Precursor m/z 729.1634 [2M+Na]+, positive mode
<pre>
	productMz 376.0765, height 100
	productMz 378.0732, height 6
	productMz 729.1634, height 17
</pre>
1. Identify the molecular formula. C15H19N3O3S2
2. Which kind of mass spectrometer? Bruker timsTOF Pro 2
3. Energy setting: 20 eV
4. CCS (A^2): 258.7
